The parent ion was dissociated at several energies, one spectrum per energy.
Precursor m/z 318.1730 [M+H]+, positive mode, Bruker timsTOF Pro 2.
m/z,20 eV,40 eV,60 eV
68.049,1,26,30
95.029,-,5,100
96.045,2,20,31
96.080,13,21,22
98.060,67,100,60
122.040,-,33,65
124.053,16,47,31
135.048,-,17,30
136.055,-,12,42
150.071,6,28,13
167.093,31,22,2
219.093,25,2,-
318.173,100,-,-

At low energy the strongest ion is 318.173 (C16H21FN5O+), but at high energy 95.029 (C6H4F+) outgrows it.
1. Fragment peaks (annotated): 219.093 C12H12FN2O+; 167.093 C7H11N4O+; 150.071 C9H9FN+; 136.055 C8H7FN+; 135.048 C8H6FN+; 124.053 C5H6N3O+; 122.040 C7H5FN+; 98.060 C5H8NO+
2. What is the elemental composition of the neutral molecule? C16H20FN5O
3. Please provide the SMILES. Cc1c(C(=O)N2CCN(c3cccc(F)c3)CC2C)nnn1C
